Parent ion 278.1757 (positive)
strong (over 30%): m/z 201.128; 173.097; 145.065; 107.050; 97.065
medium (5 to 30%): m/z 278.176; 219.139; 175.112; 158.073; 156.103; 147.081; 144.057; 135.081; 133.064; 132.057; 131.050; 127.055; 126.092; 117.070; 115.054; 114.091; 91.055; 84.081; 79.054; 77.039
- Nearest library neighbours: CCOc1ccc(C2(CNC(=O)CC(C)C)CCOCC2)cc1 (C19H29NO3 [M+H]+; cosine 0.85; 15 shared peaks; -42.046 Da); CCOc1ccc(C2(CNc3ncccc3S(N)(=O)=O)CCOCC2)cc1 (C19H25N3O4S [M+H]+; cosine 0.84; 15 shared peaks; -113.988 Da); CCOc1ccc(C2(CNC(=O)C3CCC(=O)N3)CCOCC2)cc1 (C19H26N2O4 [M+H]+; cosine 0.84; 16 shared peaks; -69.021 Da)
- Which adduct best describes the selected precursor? [M+H]+
- Possible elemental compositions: C16H23NO3 (+2.3 ppm), C11H24ClN5O (+5.4 ppm), C13H27NO3S (-9.9 ppm); 9 CHNOPSFCl formulas within 10 ppm
- Give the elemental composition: C16H23NO3
- Which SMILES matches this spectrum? CCOc1ccc(C2(CNC(C)=O)CCOCC2)cc1
- Which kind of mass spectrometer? Bruker timsTOF Pro 2
- Energy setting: stepped 20/40/60 eV
- Collision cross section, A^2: 168.1
